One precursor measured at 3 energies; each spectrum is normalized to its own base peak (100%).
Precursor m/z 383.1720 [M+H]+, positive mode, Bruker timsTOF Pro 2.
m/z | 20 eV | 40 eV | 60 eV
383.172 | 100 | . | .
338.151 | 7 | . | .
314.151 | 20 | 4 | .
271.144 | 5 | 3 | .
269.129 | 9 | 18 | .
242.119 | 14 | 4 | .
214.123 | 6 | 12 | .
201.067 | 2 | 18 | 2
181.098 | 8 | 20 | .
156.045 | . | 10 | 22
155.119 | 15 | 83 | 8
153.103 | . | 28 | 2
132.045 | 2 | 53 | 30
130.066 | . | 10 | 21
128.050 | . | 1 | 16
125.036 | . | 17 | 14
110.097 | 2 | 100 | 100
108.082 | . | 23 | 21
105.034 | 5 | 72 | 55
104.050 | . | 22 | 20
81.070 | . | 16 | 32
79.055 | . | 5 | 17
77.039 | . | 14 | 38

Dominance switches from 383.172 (C20H23N4O4+) to 110.097 (C7H12N+) across the collision energy range.
Peak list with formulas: 314.151 C17H20N3O3+, 269.129 C16H17N2O2+, 201.067 C11H9N2O2+, 181.098 C9H13N2O2+, 156.045 C10H6NO+, 155.119 C8H15N2O+, 153.103 C8H13N2O+, 132.045 C8H6NO+
Which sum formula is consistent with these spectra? C20H22N4O4
What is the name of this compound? N-(3-methyl-5-phenyl-1,2-oxazol-4-yl)-3,5-dioxo-1,4-diazaspiro[5.5]undecane-1-carboxamide
Output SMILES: Cc1noc(-c2ccccc2)c1NC(=O)N1CC(=O)NC(=O)C12CCCCC2
